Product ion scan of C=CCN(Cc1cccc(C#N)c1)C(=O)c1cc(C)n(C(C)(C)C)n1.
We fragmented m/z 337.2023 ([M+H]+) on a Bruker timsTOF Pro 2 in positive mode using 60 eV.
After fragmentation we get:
[109.040,100] <C5H5N2O+>,[116.050,69] <C8H6N+>,[89.039,25] <C7H5+>
CCS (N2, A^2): 189.1
